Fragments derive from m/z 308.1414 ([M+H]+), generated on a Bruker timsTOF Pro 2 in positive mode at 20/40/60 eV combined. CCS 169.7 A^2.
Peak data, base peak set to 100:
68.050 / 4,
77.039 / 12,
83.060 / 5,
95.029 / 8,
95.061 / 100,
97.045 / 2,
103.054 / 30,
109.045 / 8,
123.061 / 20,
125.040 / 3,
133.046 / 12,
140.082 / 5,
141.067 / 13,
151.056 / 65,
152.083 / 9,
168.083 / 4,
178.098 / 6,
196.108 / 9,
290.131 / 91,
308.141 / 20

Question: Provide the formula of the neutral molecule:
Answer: C15H18FN3O3
Question: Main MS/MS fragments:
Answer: 290.131 C15H17FN3O2+; 151.056 C9H8FO+; 123.061 C8H8F+; 103.054 C8H7+; 95.061 C5H7N2+
Question: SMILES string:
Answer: Cc1cnn(CC(=O)NCC(O)COc2ccc(F)cc2)c1
